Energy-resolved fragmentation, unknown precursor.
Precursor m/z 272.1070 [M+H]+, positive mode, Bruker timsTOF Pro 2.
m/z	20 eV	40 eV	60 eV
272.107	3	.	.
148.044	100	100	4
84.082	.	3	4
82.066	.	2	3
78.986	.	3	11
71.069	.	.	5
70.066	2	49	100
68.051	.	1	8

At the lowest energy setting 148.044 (C5H10NO2S+) is the base peak; at the highest, 70.066 (C4H8N+) is.
Question: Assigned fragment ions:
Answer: 148.044 C5H10NO2S+, 78.986 CH3O2S+, 70.066 C4H8N+
Question: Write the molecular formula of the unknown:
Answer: C11H17N3O3S
Question: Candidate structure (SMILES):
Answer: n1c(C2CCCN2S(C)(=O)=O)noc1C1CCC1
